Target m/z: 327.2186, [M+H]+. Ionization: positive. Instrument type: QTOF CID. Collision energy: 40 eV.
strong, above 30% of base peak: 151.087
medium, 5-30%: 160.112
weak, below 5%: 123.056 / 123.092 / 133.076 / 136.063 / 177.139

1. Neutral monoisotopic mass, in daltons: 326.2107
2. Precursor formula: C19H27N4O+
3. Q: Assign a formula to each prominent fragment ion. 160.112 C11H14N+, 151.087 C8H11N2O+, 123.056 C6H7N2O+
4. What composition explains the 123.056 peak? C6H7N2O+
5. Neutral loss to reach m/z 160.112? C8H13N3O
6. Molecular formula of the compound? C19H26N4O
7. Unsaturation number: 9
8. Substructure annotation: amide; aniline nitrogen; benzene ring; piperidine; pyrazole
9. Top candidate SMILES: Cc1n[nH]c(C(C)C)c1C(=O)NC1CCN(c2ccccc2)CC1
